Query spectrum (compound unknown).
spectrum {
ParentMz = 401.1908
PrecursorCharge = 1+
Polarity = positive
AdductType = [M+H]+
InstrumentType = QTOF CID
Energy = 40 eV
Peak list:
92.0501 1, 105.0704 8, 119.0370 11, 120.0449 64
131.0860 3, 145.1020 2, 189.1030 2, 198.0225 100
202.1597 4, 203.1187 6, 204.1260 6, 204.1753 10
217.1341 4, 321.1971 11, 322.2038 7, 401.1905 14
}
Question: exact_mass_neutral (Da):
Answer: 400.1821
Question: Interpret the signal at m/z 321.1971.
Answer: C21H25N2O+
Question: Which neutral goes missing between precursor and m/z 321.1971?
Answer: CH4O2S
Question: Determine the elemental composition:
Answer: C22H28N2O3S
Question: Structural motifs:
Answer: amide, aniline nitrogen, sulfonamide, benzene ring, piperidine
Question: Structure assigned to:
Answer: N-(4-{4-[2-(4-methylphenyl)ethyl]piperidine-1-carbonyl}phenyl)methanesulfonamide
Question: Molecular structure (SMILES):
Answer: Cc1ccc(CCC2CCN(C(=O)c3ccc(NS(C)(=O)=O)cc3)CC2)cc1
